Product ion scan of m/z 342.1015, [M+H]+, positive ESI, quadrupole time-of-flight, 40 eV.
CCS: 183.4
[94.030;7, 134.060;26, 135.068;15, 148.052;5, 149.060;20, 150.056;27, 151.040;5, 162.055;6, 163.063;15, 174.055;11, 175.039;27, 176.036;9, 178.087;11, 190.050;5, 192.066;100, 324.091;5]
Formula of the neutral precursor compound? C15H19NO6S. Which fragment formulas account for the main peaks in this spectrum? 192.066 C10H10NO3+; 175.039 C10H7O3+; 150.056 C8H8NO2+. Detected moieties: carboxylic acid; amide; sulfone; methoxy; benzene ring. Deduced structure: COc1cc(NC(=O)CS(=O)(=O)C2CCCC2)ccc1C(=O)O.
